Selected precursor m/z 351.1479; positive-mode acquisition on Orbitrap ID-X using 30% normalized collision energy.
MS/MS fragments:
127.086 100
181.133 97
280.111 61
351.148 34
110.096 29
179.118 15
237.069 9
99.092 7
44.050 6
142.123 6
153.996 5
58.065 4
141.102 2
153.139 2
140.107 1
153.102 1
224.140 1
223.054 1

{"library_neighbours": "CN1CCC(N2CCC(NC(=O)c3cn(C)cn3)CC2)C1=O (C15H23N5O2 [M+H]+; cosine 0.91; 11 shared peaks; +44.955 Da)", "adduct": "[M+H]+", "formula": "C16H22N4O3S", "fragments": "280.111 C13H18N3O2S+; 181.133 C10H17N2O+; 179.118 C10H15N2O+; 127.086 C6H11N2O+; 110.096 C7H12N+", "smiles": "CN1CCC(N2CCC(NC(=O)c3ccc(C(N)=O)s3)CC2)C1=O"}
